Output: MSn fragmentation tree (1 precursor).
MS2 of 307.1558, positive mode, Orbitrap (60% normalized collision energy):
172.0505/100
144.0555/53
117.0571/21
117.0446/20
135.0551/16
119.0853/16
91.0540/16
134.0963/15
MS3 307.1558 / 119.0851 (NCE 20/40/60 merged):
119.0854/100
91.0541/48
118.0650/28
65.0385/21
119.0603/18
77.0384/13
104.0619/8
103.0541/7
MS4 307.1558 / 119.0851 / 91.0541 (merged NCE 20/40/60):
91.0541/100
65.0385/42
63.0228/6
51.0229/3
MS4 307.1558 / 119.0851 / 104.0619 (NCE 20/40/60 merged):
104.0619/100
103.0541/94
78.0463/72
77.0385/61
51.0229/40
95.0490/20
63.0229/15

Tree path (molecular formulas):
C18H19N4O+, minus C9H8N4O gives C9H11+, minus C2H4 gives C7H7+
C18H19N4O+, minus C9H8N4O gives C9H11+, minus CH3 gives C8H8+
Which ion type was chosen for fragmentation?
[M+H]+
Candidate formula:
C18H18N4O
Identify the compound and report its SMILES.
Cc1cc(C)c(NC(=O)c2ccc(-n3cccn3)nc2)c(C)c1
Exam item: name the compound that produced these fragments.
N-mesityl-6-(1H-pyrazol-1-yl)nicotinamide
